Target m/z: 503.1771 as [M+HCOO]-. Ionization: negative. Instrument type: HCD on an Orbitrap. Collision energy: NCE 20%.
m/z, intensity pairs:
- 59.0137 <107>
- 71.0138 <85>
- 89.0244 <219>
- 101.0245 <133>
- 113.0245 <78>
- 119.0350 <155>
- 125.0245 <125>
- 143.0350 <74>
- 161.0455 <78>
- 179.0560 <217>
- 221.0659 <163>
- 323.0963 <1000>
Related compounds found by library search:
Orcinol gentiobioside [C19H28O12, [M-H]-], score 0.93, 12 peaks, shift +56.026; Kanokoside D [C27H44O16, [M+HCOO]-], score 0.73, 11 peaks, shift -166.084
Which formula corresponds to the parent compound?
C21H30O11
Propose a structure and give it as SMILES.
C=CCc1ccc(OC2OC(COC3OC(CO)C(O)C(O)C3O)C(O)C(O)C2O)cc1
